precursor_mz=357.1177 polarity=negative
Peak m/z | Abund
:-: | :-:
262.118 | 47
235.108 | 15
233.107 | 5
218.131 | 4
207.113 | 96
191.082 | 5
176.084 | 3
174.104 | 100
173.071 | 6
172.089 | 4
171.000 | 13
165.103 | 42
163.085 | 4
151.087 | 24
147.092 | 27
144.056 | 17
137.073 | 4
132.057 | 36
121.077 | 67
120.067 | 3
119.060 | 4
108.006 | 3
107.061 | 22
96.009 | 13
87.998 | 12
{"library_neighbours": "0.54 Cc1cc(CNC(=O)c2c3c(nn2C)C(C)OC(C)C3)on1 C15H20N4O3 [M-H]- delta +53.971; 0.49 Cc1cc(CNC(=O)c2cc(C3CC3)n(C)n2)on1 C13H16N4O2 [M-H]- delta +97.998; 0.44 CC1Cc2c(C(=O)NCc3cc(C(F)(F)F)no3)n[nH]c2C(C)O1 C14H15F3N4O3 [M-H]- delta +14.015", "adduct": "[M-H]-", "candidate_formulas": "C15H17F3N4O3 (-0.8 ppm), C15H22F4O3S (+6.7 ppm), C15H20F2N4O2S (-7.1 ppm), C14H27ClO6S (+9.2 ppm), C10H24ClN6O4P (-9.9 ppm); 93 CHNOPSFCl formulas within 10 ppm", "formula": "C15H17F3N4O3", "precursor_ion": "C15H16F3N4O3-", "fragments": "207.113 C11H15N2O2-, 174.104 C10H12N3-, 165.103 C9H13N2O-, 132.057 C7H6N3-, 121.077 C7H9N2-", "groups": "amide; pyrazole; trifluoromethyl", "smiles": "CC1Cc2c(nn(C)c2C(=O)NCc2cc(C(F)(F)F)no2)C(C)O1", "instrument": "Bruker timsTOF Pro 2", "collision_energy": "40 eV", "ccs": "191.2"}
